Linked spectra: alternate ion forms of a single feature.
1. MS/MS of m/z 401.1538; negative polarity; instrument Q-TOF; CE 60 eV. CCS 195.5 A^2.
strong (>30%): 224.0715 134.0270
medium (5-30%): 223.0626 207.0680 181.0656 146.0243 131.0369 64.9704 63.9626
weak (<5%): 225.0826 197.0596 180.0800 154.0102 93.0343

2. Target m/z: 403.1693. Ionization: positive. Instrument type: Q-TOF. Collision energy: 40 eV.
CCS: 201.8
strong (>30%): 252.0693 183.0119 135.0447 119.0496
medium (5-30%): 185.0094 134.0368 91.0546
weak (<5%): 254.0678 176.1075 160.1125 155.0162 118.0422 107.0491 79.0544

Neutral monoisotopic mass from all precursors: 402.1611 from 401.1538 as [M-H]-; 402.1620 from 403.1693 as [M+H]+.
Question: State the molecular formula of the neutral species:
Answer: C21H26N2O4S
Question: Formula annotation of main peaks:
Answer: from the [M+H]+ precursor, 252.0693 C12H14NO3S+; 183.0119 C8H7O3S+; 135.0447 C8H7O2+; 134.0368 C8H6O2+; 119.0496 C8H7O+
Question: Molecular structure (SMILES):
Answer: CCCOc1ccccc1NC(=O)c1cc(S(=O)(=O)N2CCCC2)ccc1C
